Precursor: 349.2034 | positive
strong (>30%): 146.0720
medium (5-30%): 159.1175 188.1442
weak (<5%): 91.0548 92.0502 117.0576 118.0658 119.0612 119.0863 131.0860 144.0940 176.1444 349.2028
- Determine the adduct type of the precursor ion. [M+H]+
- Formulas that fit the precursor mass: C17H32O5S (-2.6 ppm), C21H24N4O (+3.2 ppm), C13H28N6O3S (+5.1 ppm); 33 CHNOPSFCl formulas within 10 ppm
- Which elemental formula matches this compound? C21H24N4O
- Major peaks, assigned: 188.1442 C13H18N+, 159.1175 C12H15+, 146.0720 C8H8N3+
- SMILES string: Cc1cc(C)cc(C2CCN(C(=O)Cn3ncc4cc(C)cnc43)C2)c1
- MS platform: Bruker timsTOF Pro 2
- Which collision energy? 40 eV
